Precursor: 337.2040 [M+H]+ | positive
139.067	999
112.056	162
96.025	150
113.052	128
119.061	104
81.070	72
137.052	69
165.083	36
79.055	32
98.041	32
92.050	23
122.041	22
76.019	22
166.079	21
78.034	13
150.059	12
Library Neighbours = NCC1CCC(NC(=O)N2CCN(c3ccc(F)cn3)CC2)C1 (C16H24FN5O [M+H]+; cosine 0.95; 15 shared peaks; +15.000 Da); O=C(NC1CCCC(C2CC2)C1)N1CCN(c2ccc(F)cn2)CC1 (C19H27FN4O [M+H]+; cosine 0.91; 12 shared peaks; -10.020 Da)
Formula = C17H25FN4O2
Fragments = 139.067 C7H8FN2+, 137.052 C7H6FN2+, 113.052 C5H6FN2+, 96.025 C5H3FN+, 81.070 C6H9+
Smiles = COC1CCC(NC(=O)N2CCN(c3ncccc3F)CC2)CC1
Name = 4-(3-fluoropyridin-2-yl)-N-(4-methoxycyclohexyl)piperazine-1-carboxamide
Instrument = Bruker timsTOF Pro 2
Collision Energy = 60 eV
Ccs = 176.9
